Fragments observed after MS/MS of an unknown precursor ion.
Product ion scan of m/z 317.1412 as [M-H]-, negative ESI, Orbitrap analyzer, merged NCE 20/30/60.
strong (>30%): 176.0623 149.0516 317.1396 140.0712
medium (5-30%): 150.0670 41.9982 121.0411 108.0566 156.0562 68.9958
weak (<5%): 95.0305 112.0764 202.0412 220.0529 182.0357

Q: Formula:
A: C16H19FN4O2
Q: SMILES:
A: O=C(Nc1cnn(-c2ccccc2F)c1)NC1CCC(O)CC1
